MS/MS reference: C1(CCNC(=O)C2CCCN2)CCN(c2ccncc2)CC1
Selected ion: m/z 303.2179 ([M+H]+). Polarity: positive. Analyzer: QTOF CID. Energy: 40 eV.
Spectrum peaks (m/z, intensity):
70.066 97 = C4H8N+, 79.042 2 = C5H5N+, 107.062 2 = C6H7N2+, 112.113 2 = C7H14N+, 189.139 15 = C12H17N2+, 206.166 94 = C12H20N3+, 216.149 7 = C13H18N3+, 234.161 33 = C13H20N3O+, 303.219 100 = C17H27N4O+
